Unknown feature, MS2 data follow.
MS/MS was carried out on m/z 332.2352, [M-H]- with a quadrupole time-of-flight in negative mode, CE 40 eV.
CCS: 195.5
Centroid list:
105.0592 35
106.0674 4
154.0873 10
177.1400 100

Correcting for [M-H]-, the parent compound comes out at 332.2352 + 1.0073 = 333.2425 Da.
Accurate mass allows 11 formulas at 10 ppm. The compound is C19H31N3O2 (+2.5 ppm, 6 rings plus double bonds).
Candidate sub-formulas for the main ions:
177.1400 C11H17N2-, loss of C8H13NO2
154.0873 C8H12NO2-, loss of C11H18N2
106.0674 C7H8N-, loss of C12H22N2O2
105.0592 C7H7N-, loss of C12H23N2O2
Bond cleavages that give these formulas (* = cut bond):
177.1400 *Nc1cccc(CN(CC)CC)c1
154.0873 *C(=O)C(C)NC(=O)C(C)(C)C
106.0674 *Cc1cccc(N*)c1
105.0592 *Cc1cccc(N*)c1
Structure: CCN(CC)Cc1cccc(NC(=O)C(C)NC(=O)C(C)(C)C)c1 (C19H31N3O2).
